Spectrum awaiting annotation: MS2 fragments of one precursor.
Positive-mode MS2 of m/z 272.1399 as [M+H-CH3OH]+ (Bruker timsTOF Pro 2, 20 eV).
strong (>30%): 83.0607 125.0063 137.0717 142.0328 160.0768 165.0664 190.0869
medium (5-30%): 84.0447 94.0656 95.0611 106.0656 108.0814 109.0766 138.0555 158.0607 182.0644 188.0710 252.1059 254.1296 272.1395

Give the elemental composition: C16H21N3O3. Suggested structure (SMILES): CCCc1noc(CCC(=O)Nc2cccc(COC)c2)n1. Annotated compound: N-[3-(methoxymethyl)phenyl]-3-(3-propyl-1,2,4-oxadiazol-5-yl)propanamide.
